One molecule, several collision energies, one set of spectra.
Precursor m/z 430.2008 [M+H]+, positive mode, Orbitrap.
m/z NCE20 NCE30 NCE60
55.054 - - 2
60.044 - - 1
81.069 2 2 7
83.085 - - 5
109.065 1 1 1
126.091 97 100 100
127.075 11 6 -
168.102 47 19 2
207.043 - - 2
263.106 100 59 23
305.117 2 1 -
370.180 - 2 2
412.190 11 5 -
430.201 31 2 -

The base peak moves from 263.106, C13H16ClN4+, at the lowest energy to 126.091, C7H12NO+, at the highest.
{"formula": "C22H28ClN5O2", "smiles": "CC(=O)NC1CCCC(C(=O)Nc2cc(-c3cnn4c3CC(C)(C)C4)c(Cl)cn2)C1"}
